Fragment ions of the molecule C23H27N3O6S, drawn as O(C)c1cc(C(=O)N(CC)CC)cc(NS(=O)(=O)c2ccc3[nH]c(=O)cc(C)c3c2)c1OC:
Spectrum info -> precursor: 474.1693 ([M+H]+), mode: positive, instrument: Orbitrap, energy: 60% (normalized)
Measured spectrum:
110.0598  36 / 130.0651  52 / 138.0550  1000 / 150.0551  53 / 151.0628  98 / 152.0707  36 / 153.0785  513 / 168.0660  60 / 170.0815  59 / 174.0555  54 / 180.0658  262 / 251.1399  105
